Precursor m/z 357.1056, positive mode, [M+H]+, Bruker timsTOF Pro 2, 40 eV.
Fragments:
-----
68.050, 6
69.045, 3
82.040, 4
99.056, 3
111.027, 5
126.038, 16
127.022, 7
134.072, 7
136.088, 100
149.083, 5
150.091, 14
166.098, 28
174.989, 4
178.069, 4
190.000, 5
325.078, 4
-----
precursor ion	C14H21N4O3S2+
fragments	166.098 C8H12N3O+, 149.083 C7H9N4+, 136.088 C7H10N3+, 134.072 C7H8N3+, 68.050 C4H6N+
formula	C14H20N4O3S2
rdbe	7
groups	methoxy, sulfonamide, thiophene
smiles	COCc1nc2n(n1)CCCC2NS(=O)(=O)c1cc(C)c(C)s1
